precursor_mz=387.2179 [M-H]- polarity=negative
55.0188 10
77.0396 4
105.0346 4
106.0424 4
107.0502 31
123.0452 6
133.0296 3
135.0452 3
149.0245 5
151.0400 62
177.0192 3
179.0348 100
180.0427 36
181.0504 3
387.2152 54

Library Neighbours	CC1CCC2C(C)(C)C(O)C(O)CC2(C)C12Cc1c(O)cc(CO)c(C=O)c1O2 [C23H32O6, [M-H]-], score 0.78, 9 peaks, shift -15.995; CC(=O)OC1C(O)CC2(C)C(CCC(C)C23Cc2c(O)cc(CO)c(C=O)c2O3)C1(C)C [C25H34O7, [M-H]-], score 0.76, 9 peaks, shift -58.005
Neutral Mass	388.2250
Candidate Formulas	C23H32O5 (+0.5 ppm), C18H35F3O3S (-1.9 ppm), C16H29FN6O4 (+4.5 ppm); 29 CHNOPSFCl formulas within 5 ppm
Formula	C23H32O5
Precursor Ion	C23H31O5-
Fragments	180.0427 C9H8O4-; 179.0348 C9H7O4-; 151.0400 C8H7O3-
Class	Organic oxygen compounds > Organooxygen compounds > Carbonyl compounds
Groups	aldehyde; phenol; alcohol; benzene ring
Smiles	CC1CCC2C(=CCC(O)C2(C)C)C1(C)Cc1c(O)cc(CO)c(C=O)c1O
Name	Myrothecisin D
Instrument	Orbitrap ID-X, MSn scans merged into one pseudo-MS2
Collision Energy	NCE 20/40/45/60 merged
